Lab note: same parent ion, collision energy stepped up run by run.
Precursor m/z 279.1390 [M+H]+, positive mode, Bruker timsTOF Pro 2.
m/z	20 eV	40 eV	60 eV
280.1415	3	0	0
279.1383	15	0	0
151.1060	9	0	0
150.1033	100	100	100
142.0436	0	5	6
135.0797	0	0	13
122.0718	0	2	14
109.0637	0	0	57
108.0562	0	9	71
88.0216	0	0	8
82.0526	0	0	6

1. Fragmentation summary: 150.1033 C8H12N3+, 135.0797 C7H9N3+, 122.0718 C6H8N3+, 109.0637 C5H7N3+, 108.0562 C5H6N3+
2. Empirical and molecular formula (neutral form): C12H18N6S
3. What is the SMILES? CCc1nsc(NCCc2nnc3n2CCCC3)n1
